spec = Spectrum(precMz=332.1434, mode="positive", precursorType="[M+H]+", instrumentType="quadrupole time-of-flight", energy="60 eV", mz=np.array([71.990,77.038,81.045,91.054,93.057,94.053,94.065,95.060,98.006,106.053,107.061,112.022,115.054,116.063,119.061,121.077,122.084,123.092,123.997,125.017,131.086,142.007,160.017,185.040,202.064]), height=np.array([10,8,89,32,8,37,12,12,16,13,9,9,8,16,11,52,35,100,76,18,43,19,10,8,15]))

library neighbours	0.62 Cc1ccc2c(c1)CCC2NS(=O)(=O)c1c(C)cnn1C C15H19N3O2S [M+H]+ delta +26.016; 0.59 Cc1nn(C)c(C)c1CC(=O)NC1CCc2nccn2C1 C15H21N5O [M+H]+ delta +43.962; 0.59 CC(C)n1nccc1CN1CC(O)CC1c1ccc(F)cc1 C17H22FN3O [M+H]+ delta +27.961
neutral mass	331.1354
candidate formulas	C17H21N3O2S (+2.0 ppm), C14H20ClF2N5 (-4.2 ppm), C12H22ClN7S (+4.6 ppm), C12H27FNO4PS (-6.4 ppm), C10H22FN3O8 (-9.0 ppm); 53 CHNOPSFCl formulas within 10 ppm
formula	C17H21N3O2S
groups	sulfonamide, benzene ring, pyrazole
smiles	Cc1ccc2c(c1)CCC2NS(=O)(=O)c1cnn2c1CCCC2
